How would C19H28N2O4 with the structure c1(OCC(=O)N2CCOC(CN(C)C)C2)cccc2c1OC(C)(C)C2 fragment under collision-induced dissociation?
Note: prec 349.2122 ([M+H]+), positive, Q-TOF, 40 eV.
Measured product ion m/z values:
84.081	65
86.060	10
88.076	100
100.076	24
128.071	14
135.044	44
142.086	10
145.134	21
149.060	9
164.084	11
177.091	34
349.212	19
